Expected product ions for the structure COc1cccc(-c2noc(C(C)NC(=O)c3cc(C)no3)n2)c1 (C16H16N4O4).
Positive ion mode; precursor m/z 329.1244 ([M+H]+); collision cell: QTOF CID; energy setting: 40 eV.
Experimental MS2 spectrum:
153.0665, 18; 149.0712, 10; 134.0605, 2; 110.0238, 100; 107.0495, 5; 82.0285, 15; 77.0385, 3
